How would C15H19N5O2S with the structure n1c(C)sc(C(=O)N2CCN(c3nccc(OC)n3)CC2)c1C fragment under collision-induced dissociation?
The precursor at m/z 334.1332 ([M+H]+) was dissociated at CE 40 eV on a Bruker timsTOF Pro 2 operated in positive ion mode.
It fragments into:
70.9953:9
112.0224:52 <C5H6NS+>
114.0181:3
140.0173:100 <C6H6NOS+>
CCS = 173.9
